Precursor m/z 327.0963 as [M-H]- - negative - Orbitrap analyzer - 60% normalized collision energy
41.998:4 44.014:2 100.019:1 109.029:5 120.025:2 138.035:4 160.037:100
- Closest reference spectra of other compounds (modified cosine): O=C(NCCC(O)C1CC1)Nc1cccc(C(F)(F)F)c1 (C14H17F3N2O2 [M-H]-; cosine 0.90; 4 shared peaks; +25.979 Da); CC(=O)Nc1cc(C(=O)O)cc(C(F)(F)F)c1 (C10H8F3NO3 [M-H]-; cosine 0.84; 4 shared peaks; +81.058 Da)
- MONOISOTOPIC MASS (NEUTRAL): 328.1035
- Formula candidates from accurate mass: C15H15F3N2O3 (+0.3 ppm), C11H21ClN2O7 (-0.5 ppm), C11H25N2O3PS2 (-2.6 ppm), C13H20F3O4P (-4.7 ppm); 36 CHNOPSFCl formulas within 5 ppm
- State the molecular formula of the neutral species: C15H15F3N2O3
- What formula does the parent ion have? C15H14F3N2O3-
- Which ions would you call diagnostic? 41.998 = cyanate
- Inferred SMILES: O=C(NCCC(O)c1ccco1)Nc1ccc(C(F)(F)F)cc1
